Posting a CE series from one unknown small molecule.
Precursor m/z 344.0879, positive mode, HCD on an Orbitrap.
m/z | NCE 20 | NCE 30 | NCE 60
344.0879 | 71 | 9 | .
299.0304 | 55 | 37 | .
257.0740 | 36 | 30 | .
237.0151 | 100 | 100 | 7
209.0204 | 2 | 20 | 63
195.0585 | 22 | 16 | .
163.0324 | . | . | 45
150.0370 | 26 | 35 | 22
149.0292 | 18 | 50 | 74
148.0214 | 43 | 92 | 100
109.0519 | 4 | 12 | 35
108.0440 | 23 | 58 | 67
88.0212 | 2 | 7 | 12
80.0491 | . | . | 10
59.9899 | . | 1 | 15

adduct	[M+H]+
fragments	299.0304 C15H11N2OS2+; 257.0740 C14H13N2OS+; 195.0585 C9H11N2OS+; 163.0324 C8H7N2S+; 150.0370 C8H8NS+; 149.0292 C8H7NS+; 148.0214 C8H6NS+; 109.0519 C6H7NO+
formula	C17H17N3OS2
smiles	CCNC(=S)Nc1ccc(OCc2nc3ccccc3s2)cc1
